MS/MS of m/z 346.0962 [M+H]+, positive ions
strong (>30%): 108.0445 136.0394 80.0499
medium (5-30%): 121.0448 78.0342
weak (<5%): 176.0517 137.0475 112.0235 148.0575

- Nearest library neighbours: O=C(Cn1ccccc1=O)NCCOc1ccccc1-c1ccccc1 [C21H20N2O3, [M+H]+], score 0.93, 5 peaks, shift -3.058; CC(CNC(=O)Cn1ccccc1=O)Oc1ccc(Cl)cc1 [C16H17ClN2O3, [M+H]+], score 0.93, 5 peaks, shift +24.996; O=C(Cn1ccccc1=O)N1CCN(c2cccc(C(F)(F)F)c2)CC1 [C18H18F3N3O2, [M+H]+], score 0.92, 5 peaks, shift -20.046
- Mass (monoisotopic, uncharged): 345.0880
- What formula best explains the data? C17H16ClN3O3
- double_bond_equivalents: 11
- Which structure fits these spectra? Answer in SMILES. O=C(Cn1ccccc1=O)NC1CCN(c2cccc(Cl)c2)C1=O
- MS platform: Bruker timsTOF Pro 2
- CE: 40 eV
- CCS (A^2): 254.2
